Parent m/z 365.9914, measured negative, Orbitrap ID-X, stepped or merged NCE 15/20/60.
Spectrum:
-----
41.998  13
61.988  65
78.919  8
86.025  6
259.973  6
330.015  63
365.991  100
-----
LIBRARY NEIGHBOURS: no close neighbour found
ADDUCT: [M+Cl]-
FORMULA: C13H15BrFNO3
PRECURSOR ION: C13H15BrClFNO3-
FRAGMENTS: 330.015 C13H14BrFNO3-, 259.973 C9H8BrFNO2-, 86.025 C3H4NO2-, 78.919 Br-, 41.998 CNO-
SMILES: CC(O)(C(=O)NC1CC(O)C1)c1ccc(F)c(Br)c1
